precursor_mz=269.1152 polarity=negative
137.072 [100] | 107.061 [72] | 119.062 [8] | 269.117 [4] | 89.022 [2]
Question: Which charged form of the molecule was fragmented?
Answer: [M-H]-
Question: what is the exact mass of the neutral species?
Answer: 270.1229
Question: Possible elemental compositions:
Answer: C13H14N6O (-1.6 ppm), C8H14F4N6 (+3.2 ppm), C7H19ClN6O3 (+6.5 ppm), C9H22N2O5S (-9.1 ppm); 22 CHNOPSFCl formulas within 10 ppm
Question: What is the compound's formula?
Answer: C13H14N6O
Question: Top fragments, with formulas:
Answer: 137.072 C7H9N2O-; 119.062 C7H7N2-; 107.061 C6H7N2-
Question: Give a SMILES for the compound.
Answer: N#Cc1nccnc1NCC1CCOC1c1ncc[nH]1
Question: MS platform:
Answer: Bruker timsTOF Pro 2
Question: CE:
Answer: 20 eV
Question: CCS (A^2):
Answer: 159.3
